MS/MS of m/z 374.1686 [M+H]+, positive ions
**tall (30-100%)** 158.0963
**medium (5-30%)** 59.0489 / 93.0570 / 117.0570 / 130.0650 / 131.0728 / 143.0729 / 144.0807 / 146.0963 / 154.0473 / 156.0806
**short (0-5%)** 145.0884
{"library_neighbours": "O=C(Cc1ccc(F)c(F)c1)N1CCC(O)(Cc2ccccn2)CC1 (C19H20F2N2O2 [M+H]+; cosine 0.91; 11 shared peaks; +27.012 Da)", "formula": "C17H22F3N3O3", "fragments": "158.0963 C11H12N+, 154.0473 C5H7F3NO+, 146.0963 C10H12N+, 143.0729 C10H9N+, 130.0650 C9H8N+, 117.0570 C8H7N+, 93.0570 C6H7N+, 59.0489 C3H7O+", "smiles": "CC(C)(NC(=O)C(F)(F)F)C(=O)N1CCC(O)(Cc2ccccn2)CC1", "instrument": "Orbitrap ID-X", "collision_energy": "NCE 60"}
